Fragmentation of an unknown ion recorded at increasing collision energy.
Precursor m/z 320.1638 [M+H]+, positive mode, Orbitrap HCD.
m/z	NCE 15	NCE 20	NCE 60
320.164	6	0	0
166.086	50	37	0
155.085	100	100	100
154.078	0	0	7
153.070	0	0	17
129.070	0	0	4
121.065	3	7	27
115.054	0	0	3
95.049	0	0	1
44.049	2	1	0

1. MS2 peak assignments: 166.086 C9H12NO2+, 155.085 C12H11+, 153.070 C12H9+, 121.065 C8H9O+
2. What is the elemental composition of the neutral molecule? C21H21NO2
3. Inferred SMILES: c1cc(OC)ccc1CC(=O)NC(C)c1ccc2ccccc2c1
